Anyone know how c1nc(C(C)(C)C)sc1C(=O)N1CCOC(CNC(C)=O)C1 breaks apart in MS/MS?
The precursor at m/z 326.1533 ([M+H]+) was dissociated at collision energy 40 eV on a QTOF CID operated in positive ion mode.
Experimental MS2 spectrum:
Product m/z | 168.0484 | 140.0533 | 83.9902 | 170.0452 | 142.0497 | 211.0902 | 143.0818 | 100.0757 | 212.0747 | 284.1432
INTENSITY | 1.00 | 0.88 | 0.38 | 0.06 | 0.05 | 0.05 | 0.04 | 0.03 | 0.03 | 0.02
ion | C8H10NOS+ | C7H10NS+ | C3H2NS+ | - | C6H8NO3+ | C10H15N2OS+ | C6H11N2O2+ | C5H10NO+ | C10H14NO2S+ | C13H22N3O2S+
CCS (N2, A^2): 177.3
